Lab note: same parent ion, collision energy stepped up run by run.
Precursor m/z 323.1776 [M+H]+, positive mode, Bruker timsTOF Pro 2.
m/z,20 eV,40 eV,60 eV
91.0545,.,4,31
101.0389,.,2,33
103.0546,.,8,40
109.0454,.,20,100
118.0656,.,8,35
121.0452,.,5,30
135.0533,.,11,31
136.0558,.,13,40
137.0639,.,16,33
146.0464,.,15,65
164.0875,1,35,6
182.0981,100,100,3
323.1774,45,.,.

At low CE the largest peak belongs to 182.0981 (C10H13FNO+); by high CE, 109.0454 (C7H6F+) is largest.
Major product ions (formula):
182.0981 C10H13FNO+; 164.0875 C10H11FN+; 137.0639 C8H8FN+; 136.0558 C8H7FN+; 121.0452 C8H6F+; 118.0656 C8H8N+; 109.0454 C7H6F+; 103.0546 C8H7+
So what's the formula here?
C17H23FN2O3
Tentative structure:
O=C(NCC1CCOCC1)N1CCOC(c2cccc(F)c2)C1
